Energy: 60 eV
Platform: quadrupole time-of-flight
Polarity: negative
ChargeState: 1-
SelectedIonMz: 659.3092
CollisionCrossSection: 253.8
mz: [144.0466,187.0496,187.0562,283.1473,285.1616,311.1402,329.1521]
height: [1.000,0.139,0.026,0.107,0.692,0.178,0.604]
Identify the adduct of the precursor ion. [2M-H]-
Give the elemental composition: C18H22N2O4
Structure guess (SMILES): CC(C)CC(CNC(=O)c1cccc(-c2cnco2)c1)CC(=O)O
Proposed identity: (3S)-5-methyl-3-({[3-(1,3-oxazol-5-yl)phenyl]formamido}methyl)hexanoic acid
